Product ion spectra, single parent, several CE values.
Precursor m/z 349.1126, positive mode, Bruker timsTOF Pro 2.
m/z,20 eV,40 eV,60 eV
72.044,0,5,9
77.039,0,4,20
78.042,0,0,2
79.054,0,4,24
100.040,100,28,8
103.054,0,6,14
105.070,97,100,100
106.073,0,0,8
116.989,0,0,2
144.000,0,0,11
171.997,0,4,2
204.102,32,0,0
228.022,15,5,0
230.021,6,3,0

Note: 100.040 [C4H6NO2+] is the top peak at low CE, replaced by 105.070 [C8H9+] once the energy is high.
{"adduct": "[M+H]+", "fragments": "228.022 C10H8ClFNO2+; 204.102 C12H14NO2+; 144.000 C6H4ClFN+; 105.070 C8H9+; 103.054 C8H7+; 100.040 C4H6NO2+; 79.054 C6H7+; 77.039 C6H5+", "formula": "C18H18ClFN2O2", "smiles": "CC(NC(=O)CCC(=O)Nc1cccc(Cl)c1F)c1ccccc1"}
